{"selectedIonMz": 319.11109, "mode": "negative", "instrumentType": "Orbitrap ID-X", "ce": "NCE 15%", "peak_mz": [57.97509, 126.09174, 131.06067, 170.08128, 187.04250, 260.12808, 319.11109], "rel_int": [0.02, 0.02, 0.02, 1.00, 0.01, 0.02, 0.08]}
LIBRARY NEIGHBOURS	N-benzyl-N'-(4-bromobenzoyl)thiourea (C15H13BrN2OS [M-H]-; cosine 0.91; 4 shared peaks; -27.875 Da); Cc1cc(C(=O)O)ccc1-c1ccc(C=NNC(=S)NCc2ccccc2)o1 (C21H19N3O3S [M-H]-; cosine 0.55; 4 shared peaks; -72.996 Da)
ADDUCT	[M-H]-
CANDIDATE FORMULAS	C11H20F4N2O2S (+0.6 ppm), C12H24F3O2PS (-1.0 ppm), C16H20N2O3S (-3.4 ppm), C10H19F3N2O6 (-3.6 ppm); 29 CHNOPSFCl formulas within 5 ppm
FORMULA	C16H20N2O3S
GROUPS	lactone, amide, aniline nitrogen, benzene ring
SMILES	Cc1cccc(NC(=S)NC(=O)CC2CC(C)(C)OC2=O)c1
